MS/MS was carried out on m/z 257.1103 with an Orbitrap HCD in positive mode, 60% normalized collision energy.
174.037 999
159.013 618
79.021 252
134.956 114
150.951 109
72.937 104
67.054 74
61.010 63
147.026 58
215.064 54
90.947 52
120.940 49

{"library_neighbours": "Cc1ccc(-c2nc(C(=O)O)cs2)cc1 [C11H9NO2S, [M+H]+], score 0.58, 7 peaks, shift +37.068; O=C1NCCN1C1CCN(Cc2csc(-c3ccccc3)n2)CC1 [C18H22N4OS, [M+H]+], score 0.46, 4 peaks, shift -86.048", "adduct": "[M+H-H2O]+", "neutral_mass": "274.1140", "formula": "C15H18N2OS", "smiles": "CN(C(=O)c1cc2ccccc2s1)C(CN)C1CC1"}
